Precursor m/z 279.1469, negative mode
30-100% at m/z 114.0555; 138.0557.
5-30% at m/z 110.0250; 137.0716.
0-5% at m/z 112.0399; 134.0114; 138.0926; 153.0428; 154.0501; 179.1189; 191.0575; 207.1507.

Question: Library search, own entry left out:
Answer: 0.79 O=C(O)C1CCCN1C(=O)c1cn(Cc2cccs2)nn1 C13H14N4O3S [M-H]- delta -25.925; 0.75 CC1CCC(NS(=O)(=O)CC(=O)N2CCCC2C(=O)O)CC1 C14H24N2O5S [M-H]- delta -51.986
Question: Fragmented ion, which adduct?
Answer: [M-H]-
Question: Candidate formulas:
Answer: C13H20N4O3 (+2.3 ppm), C11H25N2O4P (-3.6 ppm), C10H24N4O3S (-9.8 ppm); 12 CHNOPSFCl formulas within 10 ppm
Question: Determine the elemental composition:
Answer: C13H20N4O3
Question: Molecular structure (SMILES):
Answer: CC(C)CCn1cc(C(=O)N2CCCC2C(=O)O)nn1
Question: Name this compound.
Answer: (2R)-1-[1-(3-methylbutyl)-1H-1,2,3-triazole-4-carbonyl]pyrrolidine-2-carboxylic acid
Question: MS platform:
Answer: Bruker timsTOF Pro 2
Question: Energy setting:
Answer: 40 eV
Question: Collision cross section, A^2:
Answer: 167.1
